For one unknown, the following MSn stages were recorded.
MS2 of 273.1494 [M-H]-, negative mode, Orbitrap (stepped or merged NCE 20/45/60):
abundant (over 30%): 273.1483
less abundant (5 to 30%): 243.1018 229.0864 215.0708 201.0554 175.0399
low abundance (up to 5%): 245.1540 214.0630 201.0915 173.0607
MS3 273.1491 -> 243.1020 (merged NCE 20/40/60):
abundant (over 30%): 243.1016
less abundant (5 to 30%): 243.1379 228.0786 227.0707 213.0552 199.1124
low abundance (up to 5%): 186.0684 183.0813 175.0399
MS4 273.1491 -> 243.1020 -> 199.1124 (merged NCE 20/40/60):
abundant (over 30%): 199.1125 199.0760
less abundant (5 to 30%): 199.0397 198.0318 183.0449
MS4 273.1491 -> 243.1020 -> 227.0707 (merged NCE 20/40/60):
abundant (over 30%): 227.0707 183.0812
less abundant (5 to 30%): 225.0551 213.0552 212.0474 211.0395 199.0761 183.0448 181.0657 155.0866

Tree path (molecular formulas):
C17H21O3- -(C2H6)-> C15H15O3- -(CO2)-> C14H15O-
C17H21O3- -(C2H6)-> C15H15O3- -(CH4)-> C14H11O3-
Provide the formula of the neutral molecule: C17H22O3
Canonical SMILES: CCC(C)C=C(C)C=Cc1cc(O)c(C)c(O)c1C=O
